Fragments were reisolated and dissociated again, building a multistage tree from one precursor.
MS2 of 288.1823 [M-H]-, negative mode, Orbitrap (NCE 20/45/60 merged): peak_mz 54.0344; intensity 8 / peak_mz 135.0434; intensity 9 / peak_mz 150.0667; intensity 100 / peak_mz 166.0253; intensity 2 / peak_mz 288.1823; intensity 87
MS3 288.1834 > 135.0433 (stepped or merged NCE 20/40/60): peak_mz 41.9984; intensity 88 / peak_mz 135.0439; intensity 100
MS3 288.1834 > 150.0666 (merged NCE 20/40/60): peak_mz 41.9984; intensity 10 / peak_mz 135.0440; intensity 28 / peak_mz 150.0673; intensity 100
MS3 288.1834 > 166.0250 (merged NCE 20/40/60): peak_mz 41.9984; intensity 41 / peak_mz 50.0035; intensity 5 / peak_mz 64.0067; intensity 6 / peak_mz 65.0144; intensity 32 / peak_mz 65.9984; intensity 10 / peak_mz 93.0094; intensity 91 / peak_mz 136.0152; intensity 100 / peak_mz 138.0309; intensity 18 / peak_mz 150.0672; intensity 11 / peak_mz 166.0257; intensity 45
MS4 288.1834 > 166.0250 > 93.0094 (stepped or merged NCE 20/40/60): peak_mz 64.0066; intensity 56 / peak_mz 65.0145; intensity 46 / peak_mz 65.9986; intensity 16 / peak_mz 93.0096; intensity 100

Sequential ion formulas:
C15H22N5O- -(C9H17N2)-> C6H5N3O-
C15H22N5O- -(C8H14N2)-> C7H8N3O-
Molecular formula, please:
C15H23N5O
Canonical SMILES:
CCc1[nH]nc(NC(=O)c2cc(C(C)(C)C)nn2C)c1C
